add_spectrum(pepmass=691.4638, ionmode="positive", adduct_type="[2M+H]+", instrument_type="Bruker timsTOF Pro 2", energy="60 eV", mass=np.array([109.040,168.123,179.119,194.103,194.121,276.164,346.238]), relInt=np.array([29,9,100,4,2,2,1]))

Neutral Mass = 345.2277
Formula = C17H27N7O
Fragments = 179.119 C10H15N2O+; 168.123 C7H14N5+; 109.040 C5H5N2O+
Smiles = CCC(CC)n1ncc(C(=O)N2CCC(c3nnc(N)[nH]3)CC2)c1C
